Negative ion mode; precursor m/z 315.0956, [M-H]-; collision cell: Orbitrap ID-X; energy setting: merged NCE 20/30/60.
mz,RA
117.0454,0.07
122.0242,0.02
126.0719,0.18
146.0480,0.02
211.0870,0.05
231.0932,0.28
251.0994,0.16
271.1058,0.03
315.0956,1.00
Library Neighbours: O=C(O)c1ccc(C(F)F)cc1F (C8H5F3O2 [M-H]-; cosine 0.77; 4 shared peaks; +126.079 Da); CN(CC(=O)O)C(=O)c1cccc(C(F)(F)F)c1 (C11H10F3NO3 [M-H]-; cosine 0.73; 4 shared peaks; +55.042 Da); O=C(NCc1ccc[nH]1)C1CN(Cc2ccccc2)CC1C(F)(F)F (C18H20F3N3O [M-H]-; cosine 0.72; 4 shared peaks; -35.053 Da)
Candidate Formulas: C11H20Cl2F2N4 (-1.4 ppm), C14H15F3N2O3 (-1.9 ppm), C7H12F4N8O2 (+3.0 ppm); 32 CHNOPSFCl formulas within 5 ppm
Formula: C14H15F3N2O3
Smiles: CC1(C)C(C(F)(F)F)CCN1C(=O)c1ccnc(C(=O)O)c1
